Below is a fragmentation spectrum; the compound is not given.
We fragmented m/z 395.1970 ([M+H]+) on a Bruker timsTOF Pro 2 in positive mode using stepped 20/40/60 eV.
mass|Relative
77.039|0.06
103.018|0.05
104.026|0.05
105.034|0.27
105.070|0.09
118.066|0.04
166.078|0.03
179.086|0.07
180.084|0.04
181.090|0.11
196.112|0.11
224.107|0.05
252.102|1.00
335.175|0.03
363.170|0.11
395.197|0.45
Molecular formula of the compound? C23H26N2O4. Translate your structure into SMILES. COC(=O)C1CCCN(C(=O)c2ccc(C(=O)NCc3cccc(C)c3)cc2)C1.
